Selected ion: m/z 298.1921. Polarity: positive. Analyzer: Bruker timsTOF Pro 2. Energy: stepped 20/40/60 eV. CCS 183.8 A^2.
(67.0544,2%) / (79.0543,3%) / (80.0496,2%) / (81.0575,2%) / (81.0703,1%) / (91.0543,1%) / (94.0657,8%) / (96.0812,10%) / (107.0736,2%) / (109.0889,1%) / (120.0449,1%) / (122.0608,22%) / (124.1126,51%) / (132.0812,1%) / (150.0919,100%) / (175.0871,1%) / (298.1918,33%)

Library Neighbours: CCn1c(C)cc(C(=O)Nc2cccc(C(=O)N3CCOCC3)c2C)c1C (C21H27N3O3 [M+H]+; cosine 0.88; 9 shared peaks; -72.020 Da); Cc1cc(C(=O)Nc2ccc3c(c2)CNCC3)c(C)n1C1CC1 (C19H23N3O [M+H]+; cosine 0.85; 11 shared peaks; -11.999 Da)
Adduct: [M+H]+
Neutral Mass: 297.1841
Formula: C18H23N3O
Fragments: 150.0919 C9H12NO+, 124.1126 C8H14N+, 122.0608 C7H8NO+, 96.0812 C6H10N+, 94.0657 C6H8N+, 79.0543 C6H7+
Smiles: CCn1c(C)cc(C(=O)Nc2ccc3c(c2)CNCC3)c1C
